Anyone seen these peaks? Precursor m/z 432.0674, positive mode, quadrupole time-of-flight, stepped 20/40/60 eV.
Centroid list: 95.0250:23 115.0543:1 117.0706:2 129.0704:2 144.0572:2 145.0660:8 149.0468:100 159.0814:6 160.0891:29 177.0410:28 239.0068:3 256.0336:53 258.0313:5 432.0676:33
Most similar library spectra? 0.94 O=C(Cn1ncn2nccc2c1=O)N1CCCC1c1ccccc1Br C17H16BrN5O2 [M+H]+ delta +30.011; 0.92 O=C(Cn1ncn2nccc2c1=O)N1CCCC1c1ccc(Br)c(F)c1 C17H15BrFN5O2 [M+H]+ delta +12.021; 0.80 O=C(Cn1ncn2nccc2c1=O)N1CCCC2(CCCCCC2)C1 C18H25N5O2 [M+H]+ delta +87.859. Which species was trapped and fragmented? [M+H]+. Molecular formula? C18H18BrN5O3. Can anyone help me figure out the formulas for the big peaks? 256.0336 C11H15BrNO+, 239.0068 C11H12BrO+, 177.0410 C7H5N4O2+, 159.0814 C11H11O+, 149.0468 C6H5N4O+, 145.0660 C10H9O+. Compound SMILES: COc1ccc(Br)cc1C1CCCN1C(=O)Cn1ncn2nccc2c1=O.
